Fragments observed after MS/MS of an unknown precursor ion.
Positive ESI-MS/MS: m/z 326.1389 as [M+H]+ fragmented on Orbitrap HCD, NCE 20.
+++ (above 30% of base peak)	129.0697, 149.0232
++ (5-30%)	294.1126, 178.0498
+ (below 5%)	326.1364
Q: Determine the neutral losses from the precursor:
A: CH4O (methanol) to 294.1126
Q: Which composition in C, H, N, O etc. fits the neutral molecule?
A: C19H19NO4
Q: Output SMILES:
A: COC1(CNC(=O)c2ccc3c(c2)OCO3)Cc2ccccc2C1
